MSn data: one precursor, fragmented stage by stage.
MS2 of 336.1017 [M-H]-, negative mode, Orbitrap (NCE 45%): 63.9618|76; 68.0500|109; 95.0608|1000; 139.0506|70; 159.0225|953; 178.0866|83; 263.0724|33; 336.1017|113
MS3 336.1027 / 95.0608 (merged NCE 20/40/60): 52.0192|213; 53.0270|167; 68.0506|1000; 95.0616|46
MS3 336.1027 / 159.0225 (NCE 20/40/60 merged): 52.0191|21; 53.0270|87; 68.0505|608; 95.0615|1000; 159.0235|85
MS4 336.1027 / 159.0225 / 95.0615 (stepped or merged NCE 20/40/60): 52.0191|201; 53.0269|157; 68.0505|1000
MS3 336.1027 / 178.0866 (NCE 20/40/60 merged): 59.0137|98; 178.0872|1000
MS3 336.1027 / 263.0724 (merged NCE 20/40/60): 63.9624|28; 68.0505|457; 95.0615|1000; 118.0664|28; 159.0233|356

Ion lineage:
C15H18N3O4S-, minus C10H11NO4S gives C5H7N2-
C15H18N3O4S-, minus C10H11NO2 gives C5H7N2O2S-, minus O2S gives C5H7N2-
C15H18N3O4S-, minus C5H6N2O2S gives C10H12NO2-
C15H18N3O4S-, minus C3H5O2 gives C12H13N3O2S-
{"formula": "C15H19N3O4S", "smiles": "Cc1cnn(C)c1S(=O)(=O)Nc1ccc(CCCC(=O)O)cc1"}
